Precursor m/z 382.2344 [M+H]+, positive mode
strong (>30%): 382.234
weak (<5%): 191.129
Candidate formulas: C12H28F5N7O (-1.1 ppm), C20H27N7O (-1.5 ppm), C14H32ClN7O3 (+4.2 ppm); 19 CHNOPSFCl formulas within 5 ppm
Identify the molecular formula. C20H27N7O
Which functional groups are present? amide; primary amine; pyrrolidine; pyrazole; pyrimidine
Enter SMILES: Cc1nc(C(=O)N2CCn3nc(C4CC4)cc3C2)nc(N2CCC(N)C2)c1C
Instrument: Orbitrap ID-X
Energy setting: 20% (normalized)
